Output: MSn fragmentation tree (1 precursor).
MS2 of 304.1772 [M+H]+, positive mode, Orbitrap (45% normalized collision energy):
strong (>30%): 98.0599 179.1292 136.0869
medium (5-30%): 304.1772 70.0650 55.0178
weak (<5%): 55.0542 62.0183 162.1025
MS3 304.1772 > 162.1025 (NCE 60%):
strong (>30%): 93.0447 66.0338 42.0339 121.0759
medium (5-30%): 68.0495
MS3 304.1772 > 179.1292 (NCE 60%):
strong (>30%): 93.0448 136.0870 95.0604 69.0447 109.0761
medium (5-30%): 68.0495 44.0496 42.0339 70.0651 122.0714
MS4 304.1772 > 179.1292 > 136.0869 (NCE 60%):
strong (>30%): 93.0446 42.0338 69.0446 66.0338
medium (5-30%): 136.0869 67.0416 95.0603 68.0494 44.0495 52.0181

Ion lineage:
C15H22N5O2+ -(C6H10N2O2)-> C9H12N3+
C15H22N5O2+ -(C6H7NO2)-> C9H15N4+ -(C2H5N)-> C7H10N3+
- Formula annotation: C15H21N5O2
- Output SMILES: Cc1nccc(N2CCN(C(=O)C3CCCC(=O)N3)CC2)n1
